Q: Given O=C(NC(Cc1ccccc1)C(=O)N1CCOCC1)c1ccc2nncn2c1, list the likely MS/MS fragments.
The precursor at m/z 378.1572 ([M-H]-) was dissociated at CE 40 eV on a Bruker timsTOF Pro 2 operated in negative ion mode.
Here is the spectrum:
Peak,Mass,I(rel),ion
1,116.0496,8,C8H6N-
2,118.0405,67,C6H4N3-
3,147.0432,12,
4,156.0436,36,C10H6NO-
5,161.0467,12,C7H5N4O-
6,171.0307,9,C8H3N4O-
7,172.0389,100,C10H6NO2-
8,173.0466,70,C8H5N4O-
9,175.0622,15,C8H7N4O-
10,187.0625,18,C9H7N4O-
11,200.0342,30,
12,201.0416,84,C9H5N4O2-
13,214.0739,42,C10H8N5O-
14,244.0847,16,C11H10N5O2-
15,247.0994,13,C15H11N4-
16,256.0838,13,C12H10N5O2-
17,257.0917,40,
18,263.0946,9,C15H11N4O-
19,287.1035,54,
20,291.0914,51,C16H11N4O2-
CCS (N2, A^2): 195.4
